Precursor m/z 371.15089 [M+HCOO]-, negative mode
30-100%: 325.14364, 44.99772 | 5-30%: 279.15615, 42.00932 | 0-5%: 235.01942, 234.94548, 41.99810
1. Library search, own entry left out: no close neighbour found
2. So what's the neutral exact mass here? 326.1525
3. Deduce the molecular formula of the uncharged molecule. C13H22N6O2S
4. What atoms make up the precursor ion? C14H23N6O4S-
5. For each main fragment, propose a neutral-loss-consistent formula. 325.14364 C13H21N6O2S-, 279.15615 C12H19N6O2-, 42.00932 N3-
6. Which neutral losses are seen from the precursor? CH2O2 (formic acid from the adduct) to 325.14364
7. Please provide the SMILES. [N-]=[N+]=NCCCNC(=O)CCCCC1SCC2NC(=O)NC21
8. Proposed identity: N-(3-Azidopropyl)biotinamide
9. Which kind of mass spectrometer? Orbitrap ID-X
10. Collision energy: NCE 15/20/60 merged
